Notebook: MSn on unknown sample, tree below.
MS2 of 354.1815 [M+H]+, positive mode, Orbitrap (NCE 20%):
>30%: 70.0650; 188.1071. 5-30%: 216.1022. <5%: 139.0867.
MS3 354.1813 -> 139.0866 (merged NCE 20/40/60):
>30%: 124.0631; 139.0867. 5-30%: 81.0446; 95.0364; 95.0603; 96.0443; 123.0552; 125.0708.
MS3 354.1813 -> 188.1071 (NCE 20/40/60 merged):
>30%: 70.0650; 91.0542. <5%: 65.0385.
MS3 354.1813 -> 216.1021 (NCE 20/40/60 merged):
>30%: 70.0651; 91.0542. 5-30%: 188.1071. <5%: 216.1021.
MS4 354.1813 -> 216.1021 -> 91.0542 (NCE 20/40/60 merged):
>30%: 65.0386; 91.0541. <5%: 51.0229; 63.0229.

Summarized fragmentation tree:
C20H24N3O3+ -(C13H13NO2)-> C7H11N2O+
C20H24N3O3+ -(C8H10N2O2)-> C12H14NO+
C20H24N3O3+ -(C7H10N2O)-> C13H14NO2+ -(C6H7NO2)-> C7H7+
Question: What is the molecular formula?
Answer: C20H23N3O3
Question: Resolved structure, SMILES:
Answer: COc1ccc(N(C)C(=O)C2CCCN2C(=O)Cc2ccccc2)cn1
